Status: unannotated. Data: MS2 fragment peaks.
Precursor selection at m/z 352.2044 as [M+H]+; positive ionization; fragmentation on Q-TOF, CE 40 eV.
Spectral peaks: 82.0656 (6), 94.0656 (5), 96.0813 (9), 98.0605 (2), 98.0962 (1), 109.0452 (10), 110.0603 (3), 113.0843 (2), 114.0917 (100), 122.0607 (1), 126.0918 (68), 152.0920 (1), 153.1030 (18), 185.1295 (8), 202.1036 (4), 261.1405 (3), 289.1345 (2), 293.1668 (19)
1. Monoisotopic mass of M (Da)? 351.1958
2. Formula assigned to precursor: C18H27FN3O3+
3. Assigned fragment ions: 293.1668 C16H22FN2O2+, 126.0918 C7H12NO+, 114.0917 C6H12NO+
4. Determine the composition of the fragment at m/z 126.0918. C7H12NO+
5. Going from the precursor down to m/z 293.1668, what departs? C2H5NO
6. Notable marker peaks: 109.0452 = fluorobenzyl
7. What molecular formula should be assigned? C18H26FN3O3
8. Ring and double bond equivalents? 7
9. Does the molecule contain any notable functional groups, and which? amide; methoxy; tertiary amine; benzene ring; pyrrolidine; aryl fluoride
10. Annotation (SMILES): CNC(=O)C1(COC)CCCN1CC(=O)N(C)Cc1ccccc1F
